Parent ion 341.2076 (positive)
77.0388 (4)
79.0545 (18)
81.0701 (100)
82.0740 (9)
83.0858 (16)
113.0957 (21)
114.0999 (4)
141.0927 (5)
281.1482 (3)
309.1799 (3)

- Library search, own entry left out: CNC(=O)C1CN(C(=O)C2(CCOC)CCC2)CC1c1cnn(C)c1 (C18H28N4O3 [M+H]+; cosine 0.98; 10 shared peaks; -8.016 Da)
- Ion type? [M+H]+
- Which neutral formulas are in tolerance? C17H28N2O5 (+1.5 ppm), C15H30F2N2O2S (+2.1 ppm), C16H29N4O2P (-7.3 ppm); 32 CHNOPSFCl formulas within 10 ppm
- Which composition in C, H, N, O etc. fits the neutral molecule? C17H28N2O5
- Top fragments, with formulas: 113.0957 C7H13O+, 83.0858 C6H11+, 81.0701 C6H9+, 79.0545 C6H7+, 77.0388 C6H5+
- Functional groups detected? carboxylic acid; amide; methoxy; tertiary amine; piperazine
- Candidate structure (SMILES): COCCC1(C(=O)N2CCN(C3(C(=O)O)CCOC3)CC2)CCC1
- Instrument: Bruker timsTOF Pro 2
- CE: 40 eV
- CCS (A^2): 174.6
